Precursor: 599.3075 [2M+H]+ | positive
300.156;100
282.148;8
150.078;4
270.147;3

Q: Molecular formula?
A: C14H17N7O
Q: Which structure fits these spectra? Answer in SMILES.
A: Cc1cc(NC2CCOC2c2ccnn2C)n2ncnc2n1
Q: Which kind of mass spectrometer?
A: Bruker timsTOF Pro 2
Q: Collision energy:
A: 40 eV
Q: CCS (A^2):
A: 258.4
